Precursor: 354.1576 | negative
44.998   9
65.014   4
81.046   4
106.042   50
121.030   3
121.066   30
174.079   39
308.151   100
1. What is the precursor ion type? [M+HCOO]-
2. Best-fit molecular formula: C17H19N5O
3. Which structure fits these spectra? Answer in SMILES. COc1cccc(CCNc2cc(-n3ccnc3C)ncn2)c1
4. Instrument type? Orbitrap ID-X, MSn scans merged into one pseudo-MS2
5. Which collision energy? merged NCE 15/20/40/60
